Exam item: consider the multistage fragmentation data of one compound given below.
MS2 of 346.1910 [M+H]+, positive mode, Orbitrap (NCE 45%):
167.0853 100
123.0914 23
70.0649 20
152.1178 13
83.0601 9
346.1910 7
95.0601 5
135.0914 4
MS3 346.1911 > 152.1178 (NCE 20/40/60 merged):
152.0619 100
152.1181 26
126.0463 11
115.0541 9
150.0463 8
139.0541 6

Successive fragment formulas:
C22H24N3O+ -(C14H10O)-> C8H14N3+
{"formula": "C22H23N3O", "smiles": "Cc1nccn1CC1CN(C(=O)C(c2ccccc2)c2ccccc2)C1", "name": "1-{3-[(2-methyl-1H-imidazol-1-yl)methyl]azetidin-1-yl}-2,2-diphenylethan-1-one"}
